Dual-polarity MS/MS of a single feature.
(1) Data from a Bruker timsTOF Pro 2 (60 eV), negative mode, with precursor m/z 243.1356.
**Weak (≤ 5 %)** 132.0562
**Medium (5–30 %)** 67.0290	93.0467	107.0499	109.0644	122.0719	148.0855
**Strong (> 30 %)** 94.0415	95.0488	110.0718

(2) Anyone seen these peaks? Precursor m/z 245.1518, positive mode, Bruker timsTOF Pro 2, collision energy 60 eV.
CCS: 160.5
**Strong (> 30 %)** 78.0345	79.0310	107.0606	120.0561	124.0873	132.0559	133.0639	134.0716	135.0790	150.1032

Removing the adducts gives 244.1429 from 243.1356 as [M-H]-; 244.1445 from 245.1518 as [M+H]+.
Formula: C12H16N6
Fragments: from the [M+H]+ precursor, 134.0716 C7H8N3+; 133.0639 C7H7N3+; 120.0561 C6H6N3+; 107.0606 C6H7N2+; 79.0310 C4H3N2+
Name: N-{2-ethyl-5H,6H,7H,8H-[1,2,4]triazolo[1,5-a]pyridin-6-yl}pyrazin-2-amine
Smiles: c1cncc(NC2CCc3nc(CC)nn3C2)n1
